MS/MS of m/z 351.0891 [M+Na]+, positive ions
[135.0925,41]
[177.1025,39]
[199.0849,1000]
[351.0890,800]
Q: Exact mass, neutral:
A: 328.0994
Q: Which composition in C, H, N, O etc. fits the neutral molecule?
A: C16H16N4O2S
Q: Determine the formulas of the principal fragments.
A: 199.0849 C10H12N2NaO+; 177.1025 C10H13N2O+; 135.0925 C8H11N2+
Q: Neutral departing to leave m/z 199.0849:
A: C6H4N2OS
Q: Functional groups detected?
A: amide, aniline nitrogen, benzene ring, thiophene
Q: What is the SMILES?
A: CC(=O)N(C)c1ccccc1NCc1noc(-c2ccsc2)n1
Q: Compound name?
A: N-methyl-N-[2-({[5-(thiophen-3-yl)-1,2,4-oxadiazol-3-yl]methyl}amino)phenyl]acetamide
Q: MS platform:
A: Bruker timsTOF Pro 2
Q: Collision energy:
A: 20 eV
Q: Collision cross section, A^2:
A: 184.2
